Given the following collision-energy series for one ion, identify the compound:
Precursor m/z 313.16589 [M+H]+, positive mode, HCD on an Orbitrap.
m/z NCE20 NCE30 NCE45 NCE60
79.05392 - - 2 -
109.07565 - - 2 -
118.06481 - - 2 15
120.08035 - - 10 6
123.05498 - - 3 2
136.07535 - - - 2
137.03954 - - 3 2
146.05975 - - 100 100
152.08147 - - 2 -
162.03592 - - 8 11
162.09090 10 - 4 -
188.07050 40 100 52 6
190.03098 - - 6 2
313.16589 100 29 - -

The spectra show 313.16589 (C17H21N4O2+) as the strongest signal at low energy, with 146.05975 (C9H8NO+) taking its place at high energy.
Q: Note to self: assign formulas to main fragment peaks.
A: 188.07050 C11H10NO2+; 162.09090 C10H12NO+; 146.05975 C9H8NO+; 120.08035 C8H10N+; 118.06481 C8H8N+
Q: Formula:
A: C17H20N4O2
Q: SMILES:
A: CCc1nn(C)cc1NC(=O)c1ccc2c(c1)CCN2C(C)=O
